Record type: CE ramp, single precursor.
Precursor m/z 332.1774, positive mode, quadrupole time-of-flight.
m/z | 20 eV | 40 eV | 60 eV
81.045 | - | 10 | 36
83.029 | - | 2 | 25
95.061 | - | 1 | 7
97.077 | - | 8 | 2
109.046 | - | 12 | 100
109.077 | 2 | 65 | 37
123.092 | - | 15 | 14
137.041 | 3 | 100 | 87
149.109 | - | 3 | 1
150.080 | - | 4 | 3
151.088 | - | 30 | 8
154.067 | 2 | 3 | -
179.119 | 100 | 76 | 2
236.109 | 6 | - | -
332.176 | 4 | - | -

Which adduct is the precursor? [M+H]+. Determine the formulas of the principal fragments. 137.041 C8H6FO+; 123.092 C7H11N2+; 109.046 C7H6F+; 81.045 C4H5N2+. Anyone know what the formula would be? C18H22FN3O2. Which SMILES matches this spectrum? CCn1cc(C2OCCCC2NC(=O)c2cccc(C)c2F)cn1.
